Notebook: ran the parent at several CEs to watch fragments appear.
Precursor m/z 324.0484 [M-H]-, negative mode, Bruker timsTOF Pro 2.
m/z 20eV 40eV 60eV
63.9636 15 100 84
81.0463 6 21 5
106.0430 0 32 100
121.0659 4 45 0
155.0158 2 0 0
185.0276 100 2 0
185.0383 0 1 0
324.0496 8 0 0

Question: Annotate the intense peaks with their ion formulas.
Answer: 185.0276 C8H9O3S-, 121.0659 C8H9O-, 63.9636 O2S-
Question: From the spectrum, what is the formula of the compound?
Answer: C13H15N3O3S2
Question: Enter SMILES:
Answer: n1nc(S(=O)(=O)Cc2cccc(OC)c2)sc1NCC=C
